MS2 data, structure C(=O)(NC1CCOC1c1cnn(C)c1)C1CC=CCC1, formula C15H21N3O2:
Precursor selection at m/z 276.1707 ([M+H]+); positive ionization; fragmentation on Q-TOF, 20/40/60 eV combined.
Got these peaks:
m/z;relative abundance
79.0546;20
81.0702;45
86.0605;7
95.0609;7
109.0767;6
133.0765;5
138.1032;9
150.1031;26
168.1137;100
194.1180;12
276.1710;11
